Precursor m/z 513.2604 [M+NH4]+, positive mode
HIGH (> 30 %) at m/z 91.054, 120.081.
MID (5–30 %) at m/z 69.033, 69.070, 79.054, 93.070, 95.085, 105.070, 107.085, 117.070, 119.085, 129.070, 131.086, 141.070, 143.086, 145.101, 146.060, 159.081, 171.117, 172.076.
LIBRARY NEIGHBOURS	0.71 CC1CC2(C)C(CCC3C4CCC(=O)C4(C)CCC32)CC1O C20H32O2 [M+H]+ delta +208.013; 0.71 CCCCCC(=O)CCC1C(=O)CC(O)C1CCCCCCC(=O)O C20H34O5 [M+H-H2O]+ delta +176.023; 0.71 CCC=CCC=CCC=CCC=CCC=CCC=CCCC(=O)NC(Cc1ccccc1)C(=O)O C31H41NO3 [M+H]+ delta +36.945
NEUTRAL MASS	495.2257
FORMULA	C28H33NO7
PRECURSOR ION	C28H37N2O7+
FRAGMENTS	120.081 C8H10N+; 105.070 C8H9+; 91.054 C7H7+
CLASS	Alkaloids and derivatives > Cytochalasans
NP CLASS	Alkaloids / Pseudoalkaloids / Cytochalasan alkaloids
SMILES	CC1CC=CC2C3OC3(C)C(C)C3C(Cc4ccccc4)NC(=O)C23OC(=O)OC=CC(C)(O)C1=O
INSTRUMENT	Orbitrap ID-X
COLLISION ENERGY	NCE 60
